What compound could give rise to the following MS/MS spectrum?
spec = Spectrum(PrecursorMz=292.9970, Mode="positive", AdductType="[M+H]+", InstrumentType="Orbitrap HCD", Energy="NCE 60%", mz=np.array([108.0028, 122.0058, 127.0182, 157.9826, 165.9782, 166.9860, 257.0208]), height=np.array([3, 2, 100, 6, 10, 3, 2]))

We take [M+H]+, so the intact neutral weighs 292.9970 - 1.0073 = 291.9897 Da.
5 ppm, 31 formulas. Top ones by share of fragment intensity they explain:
C7H8ClF3N2O3S +0.3 ppm, 98%
C13H9ClN2S2 +0.5 ppm, 100%
C6H8F3N2O4PS +0.9 ppm, 98%
C11H5FN4OS2 +2.9 ppm, 98%
Equal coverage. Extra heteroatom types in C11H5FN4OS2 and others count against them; C13H9ClN2S2 stands (+0.5 ppm, RDBE 10).
Reading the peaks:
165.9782 C7H4NS2+, loss of C6H6ClN
157.9826 C6H5ClNS+, loss of C7H5NS
127.0182 C6H6ClN+, loss of C7H4NS2
Q: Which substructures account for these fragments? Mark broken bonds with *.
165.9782 *Sc1nc2ccccc2s1
157.9826 *Sc1ccc(N)cc1Cl
127.0182 *c1ccc(N)cc1Cl
Annotation: Nc1ccc(Sc2nc3ccccc3s2)c(Cl)c1, C13H9ClN2S2
